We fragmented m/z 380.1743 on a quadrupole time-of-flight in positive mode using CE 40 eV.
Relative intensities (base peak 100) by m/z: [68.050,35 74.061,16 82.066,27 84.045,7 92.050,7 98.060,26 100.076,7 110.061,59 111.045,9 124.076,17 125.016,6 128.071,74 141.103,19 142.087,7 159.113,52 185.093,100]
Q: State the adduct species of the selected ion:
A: [M+H]+
Q: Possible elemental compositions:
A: C19H26ClN3O3 (+2.0 ppm), C13H24F2N7O2P (-7.1 ppm), C11H27ClFN5O6 (+9.6 ppm); 77 CHNOPSFCl formulas within 10 ppm
Q: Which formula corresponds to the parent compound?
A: C19H26ClN3O3
Q: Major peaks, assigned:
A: 185.093 C8H13N2O3+, 159.113 C7H15N2O2+, 141.103 C7H13N2O+, 128.071 C6H10NO2+, 110.061 C6H8NO+, 98.060 C5H8NO+, 82.066 C5H8N+, 68.050 C4H6N+
Q: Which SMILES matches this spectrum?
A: CNC(=O)CC1CN(C(=O)NCC2CC(c3ccc(Cl)cc3)C2)CC1O
